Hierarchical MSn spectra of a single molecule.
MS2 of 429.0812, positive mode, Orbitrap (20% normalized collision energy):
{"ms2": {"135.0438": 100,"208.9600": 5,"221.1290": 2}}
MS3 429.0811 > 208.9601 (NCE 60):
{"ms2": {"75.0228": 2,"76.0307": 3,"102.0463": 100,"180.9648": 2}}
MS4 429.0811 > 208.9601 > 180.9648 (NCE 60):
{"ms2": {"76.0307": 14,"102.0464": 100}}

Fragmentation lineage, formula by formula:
C21H22BrN2O3+ -(C12H16N2O2)-> C9H6BrO+ -(CO)-> C8H6Br+
Give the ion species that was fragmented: [M+H]+
Empirical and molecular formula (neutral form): C21H21BrN2O3
Molecular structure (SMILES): COc1ccc(C(=O)N2CCN(C(=O)C=Cc3ccc(Br)cc3)CC2)cc1
